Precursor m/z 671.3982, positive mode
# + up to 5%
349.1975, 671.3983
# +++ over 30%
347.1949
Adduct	[2M+Na]+
Formula	C17H28N2O4
Fragments	347.1949 C17H28N2NaO4+
Instrument	Bruker timsTOF Pro 2
Collision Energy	20/40/60 eV combined
Ccs	278.2
